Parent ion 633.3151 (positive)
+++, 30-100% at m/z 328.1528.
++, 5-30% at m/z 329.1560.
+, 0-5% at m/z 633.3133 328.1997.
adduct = [2M+Na]+
neutral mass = 305.1627
formula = C17H23NO4
instrument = Bruker timsTOF Pro 2
collision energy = 20 eV
ccs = 241.3
